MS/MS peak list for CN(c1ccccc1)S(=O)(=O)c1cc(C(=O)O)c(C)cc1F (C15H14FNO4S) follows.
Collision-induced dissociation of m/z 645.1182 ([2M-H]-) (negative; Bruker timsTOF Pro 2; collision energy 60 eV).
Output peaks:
MAJOR, >30%	106.067; 170.028; 172.000
MINOR, <5%	124.033; 278.066
Ion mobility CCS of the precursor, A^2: 228.8
